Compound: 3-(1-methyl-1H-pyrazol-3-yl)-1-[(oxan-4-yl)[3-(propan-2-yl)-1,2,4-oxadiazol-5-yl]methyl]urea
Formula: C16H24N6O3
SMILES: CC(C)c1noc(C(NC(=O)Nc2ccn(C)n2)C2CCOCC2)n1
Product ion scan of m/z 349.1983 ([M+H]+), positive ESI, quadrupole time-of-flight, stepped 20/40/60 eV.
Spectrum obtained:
[67.055, 3] C5H7+,[79.055, 3] C6H7+,[81.045, 3] C4H5N2+,[96.056, 8] C4H6N3+,[97.065, 25] C6H9O+,[98.072, 59] C4H8N3+,[114.092, 40] C6H12NO+,[124.051, 100] C5H6N3O+,[226.156, 17] C11H20N3O2+,[237.136, 3] C11H17N4O2+,[349.199, 8] C16H25N6O3+
